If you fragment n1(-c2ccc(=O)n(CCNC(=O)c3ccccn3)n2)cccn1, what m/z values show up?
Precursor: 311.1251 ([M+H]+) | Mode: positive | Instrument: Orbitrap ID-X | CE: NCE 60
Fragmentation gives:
42.0336  45,
45.0333  142,
69.0443  557,
78.0335  68,
80.0126  155,
95.0123  236,
96.0439  939,
105.0443  1000,
106.0284  50,
121.0393  86,
124.0389  700,
131.0600  22,
148.0502  22,
149.0706  903,
189.0770  817
